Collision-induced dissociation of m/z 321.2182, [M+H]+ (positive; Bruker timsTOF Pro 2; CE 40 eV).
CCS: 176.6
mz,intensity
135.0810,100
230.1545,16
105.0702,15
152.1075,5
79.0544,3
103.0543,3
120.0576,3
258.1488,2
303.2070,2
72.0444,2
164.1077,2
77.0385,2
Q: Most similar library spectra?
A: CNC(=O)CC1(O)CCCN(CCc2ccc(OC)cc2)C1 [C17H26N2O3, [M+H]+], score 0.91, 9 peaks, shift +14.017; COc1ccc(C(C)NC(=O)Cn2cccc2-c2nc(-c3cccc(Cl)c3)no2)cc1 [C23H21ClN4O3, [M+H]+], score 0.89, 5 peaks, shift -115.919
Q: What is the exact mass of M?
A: 320.2100
Q: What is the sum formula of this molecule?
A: C18H28N2O3
Q: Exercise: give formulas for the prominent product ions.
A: 230.1545 C15H20NO+, 152.1075 C9H14NO+, 135.0810 C9H11O+, 105.0702 C8H9+, 79.0544 C6H7+
Q: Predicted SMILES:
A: COc1ccc(CCN2CCCC(O)(CC(=O)N(C)C)C2)cc1
